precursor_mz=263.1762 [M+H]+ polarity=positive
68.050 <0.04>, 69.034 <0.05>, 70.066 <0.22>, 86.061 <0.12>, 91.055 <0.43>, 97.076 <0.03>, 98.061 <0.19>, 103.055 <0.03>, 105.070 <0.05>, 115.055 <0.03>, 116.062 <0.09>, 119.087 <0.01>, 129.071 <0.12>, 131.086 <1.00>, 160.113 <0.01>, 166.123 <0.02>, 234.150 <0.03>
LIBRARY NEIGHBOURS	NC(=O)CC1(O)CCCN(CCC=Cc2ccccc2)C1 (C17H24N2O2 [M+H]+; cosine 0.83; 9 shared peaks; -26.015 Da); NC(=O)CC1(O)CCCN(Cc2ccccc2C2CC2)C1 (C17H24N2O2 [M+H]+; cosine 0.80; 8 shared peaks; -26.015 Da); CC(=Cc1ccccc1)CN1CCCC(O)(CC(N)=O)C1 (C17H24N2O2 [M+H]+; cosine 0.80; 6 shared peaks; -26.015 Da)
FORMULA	C15H22N2O2
FRAGMENTS	131.086 C10H11+; 98.061 C5H8NO+; 91.055 C7H7+; 86.061 C4H8NO+; 70.066 C4H8N+
GROUPS	amide, alcohol, secondary amine, benzene ring, pyrrolidine
SMILES	O=C(NCC(CCO)c1ccccc1)C1CCNC1
NAME	N-(4-hydroxy-2-phenylbutyl)pyrrolidine-3-carboxamide
INSTRUMENT	Bruker timsTOF Pro 2
COLLISION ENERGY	40 eV
CCS	167.7
